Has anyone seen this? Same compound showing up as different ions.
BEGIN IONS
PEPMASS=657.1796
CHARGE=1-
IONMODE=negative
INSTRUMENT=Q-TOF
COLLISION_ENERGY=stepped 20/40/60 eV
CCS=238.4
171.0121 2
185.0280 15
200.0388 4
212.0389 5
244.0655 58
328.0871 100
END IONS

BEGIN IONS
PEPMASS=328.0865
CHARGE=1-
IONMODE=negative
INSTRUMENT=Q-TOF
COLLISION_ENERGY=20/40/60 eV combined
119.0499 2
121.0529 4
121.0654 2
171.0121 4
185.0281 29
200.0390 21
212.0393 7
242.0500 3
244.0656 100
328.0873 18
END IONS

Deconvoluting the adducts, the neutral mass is 329.0934 from 657.1796 as [2M-H]-, 329.0938 from 328.0865 as [M-H]-.
formula	C14H19NO6S
fragments	from the [2M-H]- precursor, 328.0871 C14H18NO6S-; 244.0655 C10H14NO4S-; 212.0389 C9H10NO3S-; 200.0388 C8H10NO3S-; 185.0280 C8H9O3S-
smiles	COc1ccc(C)cc1S(=O)(=O)N1CCOC(CC(=O)O)C1
